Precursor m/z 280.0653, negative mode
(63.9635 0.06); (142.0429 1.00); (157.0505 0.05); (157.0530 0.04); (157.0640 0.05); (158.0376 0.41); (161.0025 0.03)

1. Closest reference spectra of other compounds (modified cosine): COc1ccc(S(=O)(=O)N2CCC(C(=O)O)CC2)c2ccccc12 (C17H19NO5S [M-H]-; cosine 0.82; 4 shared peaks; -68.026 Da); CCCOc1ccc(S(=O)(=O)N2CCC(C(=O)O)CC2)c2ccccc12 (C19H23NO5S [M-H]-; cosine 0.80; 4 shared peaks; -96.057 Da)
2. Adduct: [M-H]-
3. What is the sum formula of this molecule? C13H15NO4S
4. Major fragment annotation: 157.0640 C11H9O-; 142.0429 C10H6O-; 63.9635 O2S-
5. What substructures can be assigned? alcohol; methoxy; sulfonamide; benzene ring
6. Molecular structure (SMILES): COc1ccc2cc(S(=O)(=O)NCCO)ccc2c1
7. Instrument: Bruker timsTOF Pro 2
8. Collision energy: 60 eV
9. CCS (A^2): 175.7
